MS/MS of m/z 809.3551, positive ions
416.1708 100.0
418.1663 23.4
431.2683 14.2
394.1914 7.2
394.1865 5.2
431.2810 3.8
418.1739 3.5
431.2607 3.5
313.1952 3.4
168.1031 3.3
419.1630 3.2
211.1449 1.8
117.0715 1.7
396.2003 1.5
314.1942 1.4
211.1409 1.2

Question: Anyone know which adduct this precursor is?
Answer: [2M+Na]+
Question: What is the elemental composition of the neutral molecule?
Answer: C20H28ClN3O3
Question: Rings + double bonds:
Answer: 8
Question: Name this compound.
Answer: 2-chloro-N,N-diethyl-4-[3-methyl-2-(2-oxopyrrolidin-1-yl)butanamido]benzamide
Question: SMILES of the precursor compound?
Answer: CCN(CC)C(=O)c1ccc(NC(=O)C(C(C)C)N2CCCC2=O)cc1Cl
Question: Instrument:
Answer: Bruker timsTOF Pro 2
Question: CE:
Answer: 40 eV
Question: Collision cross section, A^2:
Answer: 283.4
